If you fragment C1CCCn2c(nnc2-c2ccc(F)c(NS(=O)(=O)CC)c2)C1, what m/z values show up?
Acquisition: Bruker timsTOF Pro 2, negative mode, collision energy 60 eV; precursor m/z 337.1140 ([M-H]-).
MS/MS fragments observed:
       m/z    rel_int
=====================
   115.031        100
   116.038          5
   135.037         60
   190.065          4
   191.075          2
   195.067         20
   195.071         11
   204.081          2
   223.099         36
   224.108          7
   243.106          3
   245.116          4
   245.123          5
Collision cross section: 178.5
